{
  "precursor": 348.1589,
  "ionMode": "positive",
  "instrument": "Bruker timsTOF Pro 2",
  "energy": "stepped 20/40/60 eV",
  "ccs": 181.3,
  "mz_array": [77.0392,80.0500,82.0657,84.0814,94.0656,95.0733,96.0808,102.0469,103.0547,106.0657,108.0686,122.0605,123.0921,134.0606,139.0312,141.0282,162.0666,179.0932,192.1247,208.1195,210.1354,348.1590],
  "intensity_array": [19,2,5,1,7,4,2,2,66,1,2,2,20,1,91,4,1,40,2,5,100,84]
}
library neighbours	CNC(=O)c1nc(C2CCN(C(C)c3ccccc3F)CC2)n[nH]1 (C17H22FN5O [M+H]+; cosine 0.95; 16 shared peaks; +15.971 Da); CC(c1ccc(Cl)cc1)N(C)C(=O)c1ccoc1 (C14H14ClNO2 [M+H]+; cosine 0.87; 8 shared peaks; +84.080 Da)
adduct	[M+H]+
formula	C17H22ClN5O
precursor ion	C17H23ClN5O+
diagnostic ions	77.0392 = phenyl
smiles	CNC(=O)c1nc(C2CCN(C(C)c3ccccc3Cl)CC2)n[nH]1
name	3-{1-[1-(2-chlorophenyl)ethyl]piperidin-4-yl}-N-methyl-1H-1,2,4-triazole-5-carboxamide
